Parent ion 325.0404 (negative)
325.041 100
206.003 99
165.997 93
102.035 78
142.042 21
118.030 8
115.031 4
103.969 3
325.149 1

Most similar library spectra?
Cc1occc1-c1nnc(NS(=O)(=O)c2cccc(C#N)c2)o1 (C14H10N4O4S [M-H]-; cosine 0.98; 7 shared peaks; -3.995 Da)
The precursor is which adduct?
[M-H]-
Elemental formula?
C15H10N4O3S
Key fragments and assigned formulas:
206.003 C8H4N3O2S-; 165.997 C7H4NO2S-; 102.035 C7H4N-
Output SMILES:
N#Cc1cccc(S(=O)(=O)Nc2nnc(-c3ccccc3)o2)c1
Instrument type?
Bruker timsTOF Pro 2
Which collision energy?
stepped 20/40/60 eV
Collision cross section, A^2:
174.6
